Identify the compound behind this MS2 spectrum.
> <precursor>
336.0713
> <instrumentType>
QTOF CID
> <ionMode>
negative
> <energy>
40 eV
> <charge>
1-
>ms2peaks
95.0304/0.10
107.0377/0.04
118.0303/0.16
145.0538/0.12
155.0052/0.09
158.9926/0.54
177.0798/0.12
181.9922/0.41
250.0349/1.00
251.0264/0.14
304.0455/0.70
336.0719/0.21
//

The [M-H]- assignment implies a neutral mass of 336.0713 + 1.0073 = 337.0786 Da.
79 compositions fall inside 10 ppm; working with C16H16FNO4S (+0.5 ppm; RDBE 9).
How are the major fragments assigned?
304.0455 C15H11FNO3S-, loss of methanol (CH4O)
250.0349 C12H9FNO2S-, loss of C4H6O2
181.9922 C7H4NO3S-, loss of C9H11FO
158.9926 C6H4FO2S-, loss of C10H11NO2
118.0303 C7H4NO-, loss of C9H11FO3S
Which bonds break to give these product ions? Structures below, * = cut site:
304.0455 *C(C)C(=O)Nc1ccc(S(=O)(=O)c2ccc(F)cc2)cc1
250.0349 *Nc1ccc(S(=O)(=O)c2ccc(F)cc2)cc1
181.9922 *C(=O)Nc1ccc(S(*)(=O)=O)cc1
158.9926 *S(=O)(=O)c1ccc(F)cc1
Record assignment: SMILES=COC(C)C(=O)Nc1ccc(S(=O)(=O)c2ccc(F)cc2)cc1; formula=C16H16FNO4S
